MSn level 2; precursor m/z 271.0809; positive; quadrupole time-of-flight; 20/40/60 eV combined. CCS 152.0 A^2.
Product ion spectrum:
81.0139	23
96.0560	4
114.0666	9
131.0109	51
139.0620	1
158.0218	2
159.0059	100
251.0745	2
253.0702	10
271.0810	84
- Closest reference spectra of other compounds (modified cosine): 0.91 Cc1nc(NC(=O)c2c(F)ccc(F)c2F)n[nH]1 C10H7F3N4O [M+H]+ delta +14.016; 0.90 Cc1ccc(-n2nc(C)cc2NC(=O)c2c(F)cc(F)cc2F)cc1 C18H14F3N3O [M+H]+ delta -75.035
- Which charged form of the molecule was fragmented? [M+H]+
- What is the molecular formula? C11H9F3N4O
- Peak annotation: 253.0702 C11H8F3N4+; 159.0059 C7H2F3O+; 131.0109 C6H2F3+; 96.0560 C4H6N3+
- Can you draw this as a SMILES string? Cc1nnc(NC(=O)c2c(F)ccc(F)c2F)n1C
